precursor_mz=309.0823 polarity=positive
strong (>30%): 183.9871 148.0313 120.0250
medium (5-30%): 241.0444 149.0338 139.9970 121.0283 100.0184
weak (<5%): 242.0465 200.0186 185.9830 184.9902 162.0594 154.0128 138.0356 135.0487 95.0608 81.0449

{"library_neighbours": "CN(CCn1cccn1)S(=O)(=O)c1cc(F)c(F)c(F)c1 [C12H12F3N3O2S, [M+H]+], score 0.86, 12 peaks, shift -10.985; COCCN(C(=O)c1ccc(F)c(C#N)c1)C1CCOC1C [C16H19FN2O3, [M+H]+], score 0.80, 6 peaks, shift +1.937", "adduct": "[M+H]+", "neutral_mass": "308.0743", "candidate_formulas": "C13H13FN4O2S (+2.3 ppm), C7H15F3N4O4S (-5.2 ppm), C14H22Cl2OS (-5.9 ppm); 65 CHNOPSFCl formulas within 10 ppm", "formula": "C13H13FN4O2S", "smiles": "CN(CCn1cccn1)S(=O)(=O)c1cccc(F)c1C#N", "instrument": "Bruker timsTOF Pro 2", "collision_energy": "40 eV", "ccs": "159.3"}
